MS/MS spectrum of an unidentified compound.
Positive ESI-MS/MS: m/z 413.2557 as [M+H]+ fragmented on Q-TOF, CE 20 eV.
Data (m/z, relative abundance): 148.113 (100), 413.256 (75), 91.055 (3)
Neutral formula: C23H32N4O3
Which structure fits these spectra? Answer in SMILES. CC(C(=O)N1CCCCC1c1nnc(C2CCOCC2)o1)N(C)Cc1ccccc1
